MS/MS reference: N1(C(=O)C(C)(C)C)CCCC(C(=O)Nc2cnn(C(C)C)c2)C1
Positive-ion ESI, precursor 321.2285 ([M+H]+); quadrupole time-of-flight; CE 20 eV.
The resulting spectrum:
{126.1032:2% 168.1387:8% 177.1140:11% 192.1498:3% 196.1338:54% 219.1608:71% 237.1711:17% 303.2187:8% 321.2292:100%}
